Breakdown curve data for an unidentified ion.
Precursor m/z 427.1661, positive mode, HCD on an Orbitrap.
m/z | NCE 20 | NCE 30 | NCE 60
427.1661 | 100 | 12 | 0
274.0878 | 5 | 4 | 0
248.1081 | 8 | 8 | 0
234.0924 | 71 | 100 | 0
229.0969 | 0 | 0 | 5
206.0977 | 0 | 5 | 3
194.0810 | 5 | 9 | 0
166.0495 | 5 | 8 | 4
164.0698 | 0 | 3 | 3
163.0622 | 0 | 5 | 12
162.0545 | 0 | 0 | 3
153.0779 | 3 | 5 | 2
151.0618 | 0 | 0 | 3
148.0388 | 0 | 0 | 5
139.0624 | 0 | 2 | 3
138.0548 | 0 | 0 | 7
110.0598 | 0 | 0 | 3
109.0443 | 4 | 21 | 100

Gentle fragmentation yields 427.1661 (C23H24FN2O5+) as the main ion, while stronger fragmentation makes 109.0443 (C7H6F+) the main ion.
Question: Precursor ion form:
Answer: [M+H]+
Question: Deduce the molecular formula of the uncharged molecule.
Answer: C23H23FN2O5
Question: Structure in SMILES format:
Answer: COc1ccc(NC(=O)Cn2cc(OCc3ccccc3F)c(=O)cc2C)c(OC)c1
